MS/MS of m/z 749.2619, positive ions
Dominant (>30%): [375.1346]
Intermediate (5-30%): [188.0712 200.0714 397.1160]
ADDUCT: [2M+H]+
FORMULA: C22H18N2O4
SMILES: O=C(NCc1ccc(NC(=O)c2ccco2)cc1)C1=Cc2ccccc2OC1
INSTRUMENT: Bruker timsTOF Pro 2
COLLISION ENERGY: 20 eV
CCS: 267.5
